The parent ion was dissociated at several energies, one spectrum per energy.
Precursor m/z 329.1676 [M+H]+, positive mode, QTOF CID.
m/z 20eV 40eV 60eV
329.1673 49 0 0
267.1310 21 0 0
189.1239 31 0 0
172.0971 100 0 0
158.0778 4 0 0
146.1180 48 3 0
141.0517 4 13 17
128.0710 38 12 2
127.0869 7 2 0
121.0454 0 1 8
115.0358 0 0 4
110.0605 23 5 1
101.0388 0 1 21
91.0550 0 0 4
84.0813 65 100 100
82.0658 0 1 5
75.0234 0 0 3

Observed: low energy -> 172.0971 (C8H14NO3+) base peak; high energy -> 84.0813 (C5H10N+) base peak.
Major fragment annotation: 267.1310 C14H17F2N2O+; 189.1239 C8H17N2O3+; 172.0971 C8H14NO3+; 146.1180 C7H16NO2+; 141.0517 C8H7F2+; 128.0710 C6H10NO2+; 110.0605 C6H8NO+; 101.0388 C8H5+
Which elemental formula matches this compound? C16H22F2N2O3
Output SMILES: CC(NC(=O)N1CCCC(OCCO)C1)c1cccc(F)c1F
Compound: N-[1-(2,3-difluorophenyl)ethyl]-3-(2-hydroxyethoxy)piperidine-1-carboxamide
